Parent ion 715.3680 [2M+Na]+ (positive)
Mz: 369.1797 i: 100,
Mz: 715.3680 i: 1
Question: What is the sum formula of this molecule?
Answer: C19H26N2O4
Question: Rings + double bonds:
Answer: 8
Question: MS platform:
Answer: Bruker timsTOF Pro 2
Question: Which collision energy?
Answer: stepped 20/40/60 eV
Question: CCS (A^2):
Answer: 271.8
